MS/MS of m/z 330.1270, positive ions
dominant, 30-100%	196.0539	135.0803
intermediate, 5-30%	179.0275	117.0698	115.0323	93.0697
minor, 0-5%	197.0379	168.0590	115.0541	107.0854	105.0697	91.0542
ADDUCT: [M+H]+
FORMULA: C17H19N3O2S
RDBE: 10
SMILES: Cc1cn2c(=O)cc(CNC(CO)c3ccccc3C)nc2s1
INSTRUMENT: Orbitrap ID-X
COLLISION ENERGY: 30% (normalized)
